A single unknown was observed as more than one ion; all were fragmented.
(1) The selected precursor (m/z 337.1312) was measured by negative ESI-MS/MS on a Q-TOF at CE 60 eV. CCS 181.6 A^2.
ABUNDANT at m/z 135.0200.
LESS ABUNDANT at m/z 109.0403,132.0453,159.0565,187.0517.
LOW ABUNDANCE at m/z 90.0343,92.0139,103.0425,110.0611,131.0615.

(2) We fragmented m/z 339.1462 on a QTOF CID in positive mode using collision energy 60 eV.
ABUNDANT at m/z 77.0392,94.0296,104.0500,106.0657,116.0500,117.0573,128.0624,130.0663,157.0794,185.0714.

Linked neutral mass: 338.1385 from 337.1312 as [M-H]-; 338.1389 from 339.1462 as [M+H]+
{"formula": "C18H18N4O3", "fragments": "from the [M-H]- precursor, 187.0517 C10H7N2O2-; 159.0565 C9H7N2O-; 135.0200 C6H3N2O2-; 109.0403 C5H5N2O-; 92.0139 C5H2NO-", "smiles": "c1ccc(O)c(NC(=O)c2cc(C3CC3)nc3onc(C(C)C)c23)n1"}
